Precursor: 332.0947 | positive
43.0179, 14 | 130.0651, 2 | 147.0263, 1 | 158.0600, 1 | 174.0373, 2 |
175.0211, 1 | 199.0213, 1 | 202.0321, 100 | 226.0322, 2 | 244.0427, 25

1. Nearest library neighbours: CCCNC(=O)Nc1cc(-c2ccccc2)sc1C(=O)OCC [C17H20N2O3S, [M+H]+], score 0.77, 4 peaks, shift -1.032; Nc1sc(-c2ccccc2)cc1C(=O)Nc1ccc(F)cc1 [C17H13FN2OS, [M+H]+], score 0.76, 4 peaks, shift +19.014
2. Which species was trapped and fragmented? [M+H]+
3. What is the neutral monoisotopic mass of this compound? 331.0878
4. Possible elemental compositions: C20H14ClN3 (-0.6 ppm), C17H17NO4S (-1.2 ppm), C10H11F6N5O (+1.9 ppm), C11H23Cl2N3O2S (-4.2 ppm), C10H14F5N5S (-4.8 ppm); 35 CHNOPSFCl formulas within 5 ppm
5. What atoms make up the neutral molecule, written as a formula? C17H17NO4S
6. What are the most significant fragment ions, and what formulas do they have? 244.0427 C13H10NO2S+, 43.0179 C2H3O+
7. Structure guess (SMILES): CCOC(=O)c1c(NC(C)=O)sc(C(C)=O)c1-c1ccccc1
8. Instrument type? Orbitrap ID-X
9. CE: NCE 60
